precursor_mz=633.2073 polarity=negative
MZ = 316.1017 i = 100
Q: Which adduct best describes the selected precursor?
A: [2M-H]-
Q: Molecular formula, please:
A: C15H13F2N5O
Q: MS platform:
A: Bruker timsTOF Pro 2
Q: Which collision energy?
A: 20 eV
Q: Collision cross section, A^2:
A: 269.8
